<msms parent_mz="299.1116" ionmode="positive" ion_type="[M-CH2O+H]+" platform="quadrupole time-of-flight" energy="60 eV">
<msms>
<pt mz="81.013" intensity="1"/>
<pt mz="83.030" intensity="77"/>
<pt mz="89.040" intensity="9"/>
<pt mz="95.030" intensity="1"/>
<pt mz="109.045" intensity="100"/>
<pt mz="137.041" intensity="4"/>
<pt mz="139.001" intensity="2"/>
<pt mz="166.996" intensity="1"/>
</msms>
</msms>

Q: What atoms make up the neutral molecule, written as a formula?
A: C16H21FO4S
Q: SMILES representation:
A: O=S(=O)(Cc1cc(F)cc2c1OCOC2)CC1CCCCC1
